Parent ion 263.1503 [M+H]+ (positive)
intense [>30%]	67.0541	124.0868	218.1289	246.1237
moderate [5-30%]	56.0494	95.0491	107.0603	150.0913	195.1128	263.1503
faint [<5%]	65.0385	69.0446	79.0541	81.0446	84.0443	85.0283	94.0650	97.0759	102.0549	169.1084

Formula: C13H18N4O2
Fragments: 246.1237 C13H16N3O2+; 124.0868 C6H10N3+; 67.0541 C5H7+
Smiles: CC(Cn1cccn1)(NC(=O)C1CC=CC1)C(N)=O
Instrument: Orbitrap ID-X, MSn scans merged into one pseudo-MS2
Collision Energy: NCE 15/20/40/60 merged
